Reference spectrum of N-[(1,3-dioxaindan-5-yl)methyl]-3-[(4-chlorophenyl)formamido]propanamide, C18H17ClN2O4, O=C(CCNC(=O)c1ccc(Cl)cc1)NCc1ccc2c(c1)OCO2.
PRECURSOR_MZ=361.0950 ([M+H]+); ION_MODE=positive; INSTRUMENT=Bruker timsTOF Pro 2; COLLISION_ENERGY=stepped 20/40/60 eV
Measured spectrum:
77.039 7 C6H5+
79.054 3 C6H7+
105.034 3 C7H5O+
135.044 100 C8H7O2+
138.995 7 C7H4ClO+
210.032 3 C10H9ClNO2+
CCS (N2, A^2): 192.9
